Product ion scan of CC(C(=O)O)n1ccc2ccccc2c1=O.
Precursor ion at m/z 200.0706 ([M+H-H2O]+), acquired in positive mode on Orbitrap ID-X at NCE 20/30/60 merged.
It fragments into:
# | ProductMz | height [%] | assignment
----- | ----- | ----- | -----
1 | 172.076 | 100 | C11H10NO+
2 | 128.049 | 83 | C9H6N+
3 | 146.060 | 33 | C9H8NO+
4 | 200.071 | 17 | C12H10NO2+
5 | 119.049 | 4 | 
6 | 95.049 | 4 | 
7 | 91.054 | 4 | 
